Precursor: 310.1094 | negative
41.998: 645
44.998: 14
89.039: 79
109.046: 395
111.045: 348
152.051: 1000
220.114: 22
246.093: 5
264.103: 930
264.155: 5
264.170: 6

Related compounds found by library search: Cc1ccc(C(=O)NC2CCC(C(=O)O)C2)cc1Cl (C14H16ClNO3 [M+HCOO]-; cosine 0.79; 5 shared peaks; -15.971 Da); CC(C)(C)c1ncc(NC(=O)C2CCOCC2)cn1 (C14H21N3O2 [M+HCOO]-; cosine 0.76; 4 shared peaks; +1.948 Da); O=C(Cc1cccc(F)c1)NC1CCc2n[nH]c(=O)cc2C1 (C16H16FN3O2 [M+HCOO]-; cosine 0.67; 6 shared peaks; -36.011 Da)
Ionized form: [M+HCOO]-
What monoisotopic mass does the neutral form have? 265.1114
Formula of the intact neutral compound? C14H16FNO3
Write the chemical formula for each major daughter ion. 264.103 C14H15FNO3-, 152.051 C8H7FNO-, 111.045 C6H7O2-, 109.046 C7H6F-, 89.039 C7H5-, 41.998 CNO-
Ring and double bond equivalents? 7
Substructures: carboxylic acid, amide, benzene ring, aryl fluoride
Top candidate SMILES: O=C(O)C1CCC(NC(=O)c2cc(F)ccc2C)C1
MS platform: Orbitrap ID-X, MSn scans merged into one pseudo-MS2
Collision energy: NCE 15/20/40/60 merged
